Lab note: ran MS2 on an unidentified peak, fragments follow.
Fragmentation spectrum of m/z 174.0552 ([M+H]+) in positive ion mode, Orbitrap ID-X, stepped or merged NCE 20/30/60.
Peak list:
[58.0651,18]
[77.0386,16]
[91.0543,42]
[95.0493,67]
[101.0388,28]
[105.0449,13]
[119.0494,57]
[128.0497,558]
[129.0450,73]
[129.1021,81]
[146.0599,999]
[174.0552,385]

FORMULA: C10H7NO2
GROUPS: carboxylic acid, benzene ring, pyridine
SMILES: O=C(O)c1ccc2ccccc2n1
NAME: Quinoline-2-carboxylic acid
